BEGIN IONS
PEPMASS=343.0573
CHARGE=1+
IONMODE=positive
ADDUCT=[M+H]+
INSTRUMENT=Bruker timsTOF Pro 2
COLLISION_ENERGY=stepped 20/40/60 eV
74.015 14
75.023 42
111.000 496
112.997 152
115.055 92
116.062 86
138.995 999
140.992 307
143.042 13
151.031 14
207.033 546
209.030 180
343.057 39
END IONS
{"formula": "C14H10ClF3N4O", "smiles": "CC(c1nnc(-c2cccc(Cl)c2)o1)n1ccc(C(F)(F)F)n1"}
